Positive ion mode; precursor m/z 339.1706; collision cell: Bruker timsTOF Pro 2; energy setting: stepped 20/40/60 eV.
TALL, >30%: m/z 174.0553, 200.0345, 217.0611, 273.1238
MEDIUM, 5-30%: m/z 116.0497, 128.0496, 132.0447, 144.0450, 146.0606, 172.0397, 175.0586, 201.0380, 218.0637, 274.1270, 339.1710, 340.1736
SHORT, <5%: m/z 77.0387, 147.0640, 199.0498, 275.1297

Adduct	[M+H-H2O]+
Neutral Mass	356.1736
Precursor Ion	C20H23N2O3+
Fragments	273.1238 C15H17N2O3+; 217.0611 C11H9N2O3+; 200.0345 C11H6NO3+; 174.0553 C10H8NO2+; 146.0606 C9H8NO+
Formula	C20H24N2O4
Rdbe	10
Smiles	CCC(C)NC(=O)c1ccc(NC(=O)C2C3C=CC(C3)C2C(=O)O)cc1
